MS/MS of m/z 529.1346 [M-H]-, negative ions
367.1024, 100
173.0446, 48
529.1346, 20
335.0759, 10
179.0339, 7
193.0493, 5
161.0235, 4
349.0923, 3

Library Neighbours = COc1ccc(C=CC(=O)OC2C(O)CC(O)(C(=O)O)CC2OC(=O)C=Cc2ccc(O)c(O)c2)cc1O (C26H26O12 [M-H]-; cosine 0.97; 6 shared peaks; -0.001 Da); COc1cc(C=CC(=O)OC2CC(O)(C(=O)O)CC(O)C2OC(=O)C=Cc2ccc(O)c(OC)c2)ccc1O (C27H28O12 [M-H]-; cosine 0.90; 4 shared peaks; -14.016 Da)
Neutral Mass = 530.1424
Formula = C26H26O12
Fragments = 367.1024 C17H19O9-, 335.0759 C16H15O8-, 173.0446 C7H9O5-
Np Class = Shikimates and Phenylpropanoids / Phenylpropanoids (C6-C3)
Smiles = C(=O)(C=Cc1ccc(O)c(OC)c1)OC1CC(O)(C(=O)O)CC(O)C1OC(=O)C=Cc1ccc(O)c(O)c1
Name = 4-Caffeoyl-5-feruloylquinic acid
Instrument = Orbitrap ID-X
Collision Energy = NCE 20
